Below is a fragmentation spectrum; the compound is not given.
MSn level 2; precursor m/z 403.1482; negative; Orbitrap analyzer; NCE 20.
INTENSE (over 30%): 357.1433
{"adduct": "[M+HCOO]-", "neutral_mass": "358.1504", "precursor_ion": "C18H22F3N2O5-", "fragments": "357.1433 C17H20F3N2O3-", "neutral_losses": "CH2O2 (formic acid from the adduct) to 357.1433", "formula": "C17H21F3N2O3", "rdbe": "7", "groups": "amide; alcohol; benzene ring; trifluoromethyl", "smiles": "C(C)(=O)Nc1cc(C(=O)NC2CCC(CO)CC2)cc(C(F)(F)F)c1"}
